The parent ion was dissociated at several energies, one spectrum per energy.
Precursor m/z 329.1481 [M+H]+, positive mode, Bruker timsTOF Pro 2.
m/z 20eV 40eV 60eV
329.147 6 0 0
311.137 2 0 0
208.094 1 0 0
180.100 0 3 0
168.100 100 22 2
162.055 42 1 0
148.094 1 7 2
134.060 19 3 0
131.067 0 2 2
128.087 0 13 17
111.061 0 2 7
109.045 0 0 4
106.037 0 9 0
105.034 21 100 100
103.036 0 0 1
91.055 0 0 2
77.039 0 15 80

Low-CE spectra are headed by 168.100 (C7H13F3N+); high-CE spectra are headed by 105.034 (C7H5O+).
{"fragments": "168.100 C7H13F3N+, 162.055 C9H8NO2+, 134.060 C8H8NO+, 128.087 C7H11FN+, 105.034 C7H5O+, 77.039 C6H5+", "formula": "C16H19F3N2O2", "smiles": "CC1(C)C(C(F)(F)F)CCN1C(=O)CNC(=O)c1ccccc1"}
